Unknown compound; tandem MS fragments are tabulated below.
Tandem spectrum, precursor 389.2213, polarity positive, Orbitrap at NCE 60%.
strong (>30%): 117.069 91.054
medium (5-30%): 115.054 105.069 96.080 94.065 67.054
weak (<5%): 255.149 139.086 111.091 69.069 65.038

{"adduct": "[M+H]+", "formula": "C25H28N2O2", "smiles": "c1ccc(CC2COC(C3(C4=NC(Cc5ccccc5)CO4)CCCC3)=N2)cc1"}
